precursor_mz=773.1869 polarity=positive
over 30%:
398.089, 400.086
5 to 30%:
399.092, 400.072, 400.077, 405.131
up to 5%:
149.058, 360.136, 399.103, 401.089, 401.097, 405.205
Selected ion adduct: [2M+Na]+
Which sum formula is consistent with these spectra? C18H18ClN3O4
Inferred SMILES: O(C)C1CC(c2nnc(C)o2)N(C(=O)C2=Cc3cc(Cl)ccc3OC2)C1
MS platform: Bruker timsTOF Pro 2
Collision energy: 60 eV
Collision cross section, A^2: 267.3
